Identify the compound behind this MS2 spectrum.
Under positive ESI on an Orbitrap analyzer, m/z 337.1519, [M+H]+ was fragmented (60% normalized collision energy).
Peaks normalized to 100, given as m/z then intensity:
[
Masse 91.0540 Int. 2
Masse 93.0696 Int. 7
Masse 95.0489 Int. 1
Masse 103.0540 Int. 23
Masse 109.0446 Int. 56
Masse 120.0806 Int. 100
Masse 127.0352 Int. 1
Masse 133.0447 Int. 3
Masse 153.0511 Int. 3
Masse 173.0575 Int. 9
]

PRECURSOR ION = C18H20F3N2O+
FORMULA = C18H19F3N2O
RDBE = 9
SMILES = NC(CNC(=O)CC(c1ccccc1)C(F)(F)F)c1ccccc1
